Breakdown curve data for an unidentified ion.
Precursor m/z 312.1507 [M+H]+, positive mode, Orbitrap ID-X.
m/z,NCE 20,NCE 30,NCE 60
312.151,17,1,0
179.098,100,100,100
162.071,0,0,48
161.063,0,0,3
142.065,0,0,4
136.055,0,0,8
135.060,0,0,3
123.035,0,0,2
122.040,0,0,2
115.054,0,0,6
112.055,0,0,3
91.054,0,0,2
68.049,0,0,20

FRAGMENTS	179.098 C10H12FN2+; 162.071 C10H9FN+; 68.049 C4H6N+
FORMULA	C18H18FN3O
SMILES	Cc1cccc(NC(=O)N(C2=NCCC2)c2cccc(F)c2)c1
